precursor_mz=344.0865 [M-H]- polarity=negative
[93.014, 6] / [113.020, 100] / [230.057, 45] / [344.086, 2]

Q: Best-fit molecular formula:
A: C17H13F2N3O3
Q: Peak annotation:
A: 230.057 C11H8N3O3-; 113.020 C6H3F2-; 93.014 C6H2F-
Q: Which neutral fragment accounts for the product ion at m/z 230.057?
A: C6H4F2
Q: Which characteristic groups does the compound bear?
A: ester, amide, benzene ring, pyridine, pyrazole, aryl fluoride
Q: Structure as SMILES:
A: CCOC(=O)c1cnn2ccc(NC(=O)c3c(F)cccc3F)cc12
Q: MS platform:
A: Orbitrap ID-X
Q: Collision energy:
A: NCE 30%
